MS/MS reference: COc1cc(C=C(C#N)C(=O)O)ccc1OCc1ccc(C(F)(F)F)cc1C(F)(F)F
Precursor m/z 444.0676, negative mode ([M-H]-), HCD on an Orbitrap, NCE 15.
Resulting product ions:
158.0610 <8.5>, 160.0402 <5.7>, 173.0479 <12.3>
174.0558 <2.7>, 186.0558 <39.1>, 213.0141 <15.9>
340.0553 <2.9>, 385.0525 <6.5>, 400.0757 <100.0>
